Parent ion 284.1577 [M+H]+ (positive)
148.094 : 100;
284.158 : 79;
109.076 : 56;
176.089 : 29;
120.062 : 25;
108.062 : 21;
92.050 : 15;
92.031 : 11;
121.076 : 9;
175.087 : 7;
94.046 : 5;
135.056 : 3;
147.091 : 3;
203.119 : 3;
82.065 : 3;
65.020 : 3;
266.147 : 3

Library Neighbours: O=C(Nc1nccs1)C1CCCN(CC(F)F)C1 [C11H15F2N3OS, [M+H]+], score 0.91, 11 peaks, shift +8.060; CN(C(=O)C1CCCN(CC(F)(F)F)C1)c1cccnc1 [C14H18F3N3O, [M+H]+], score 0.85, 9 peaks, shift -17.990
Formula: C14H19F2N3O
Fragments: 176.089 C8H12F2NO+; 148.094 C7H12F2N+; 121.076 C7H9N2+; 120.062 C5H8F2N+; 109.076 C6H9N2+; 108.062 C4H8F2N+; 92.050 C6H6N+; 92.031 C3H4F2N+
Smiles: Cc1ccc(NC(=O)C2CCCN(CC(F)F)C2)nc1
Name: 1-(2,2-difluoroethyl)-N-(5-methylpyridin-2-yl)piperidine-3-carboxamide
Instrument: Bruker timsTOF Pro 2
Collision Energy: 20/40/60 eV combined
Ccs: 158.9
